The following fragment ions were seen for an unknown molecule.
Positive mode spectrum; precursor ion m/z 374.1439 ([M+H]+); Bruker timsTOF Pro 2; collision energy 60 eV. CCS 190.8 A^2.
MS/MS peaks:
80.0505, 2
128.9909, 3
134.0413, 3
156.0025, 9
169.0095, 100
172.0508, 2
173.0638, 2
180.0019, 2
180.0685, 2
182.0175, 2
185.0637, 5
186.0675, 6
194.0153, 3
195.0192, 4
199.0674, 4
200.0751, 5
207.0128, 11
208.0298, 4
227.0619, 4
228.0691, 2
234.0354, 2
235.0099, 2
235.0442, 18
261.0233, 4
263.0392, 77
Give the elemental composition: C20H21ClFN3O. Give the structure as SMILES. O=C(c1nn(-c2ccc(Cl)cc2F)c2c1CCC2)N1CCCC1C1CC1.
